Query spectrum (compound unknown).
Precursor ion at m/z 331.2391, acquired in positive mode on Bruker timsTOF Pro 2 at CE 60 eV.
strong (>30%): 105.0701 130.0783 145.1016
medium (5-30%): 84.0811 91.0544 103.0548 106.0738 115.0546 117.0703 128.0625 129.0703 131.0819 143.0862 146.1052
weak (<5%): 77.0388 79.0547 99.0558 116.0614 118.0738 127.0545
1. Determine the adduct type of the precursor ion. [M+H]+
2. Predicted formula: C20H30N2O2
3. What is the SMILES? COCCC(=O)N1CCC(NC2c3cc(C)ccc3CC2C)CC1
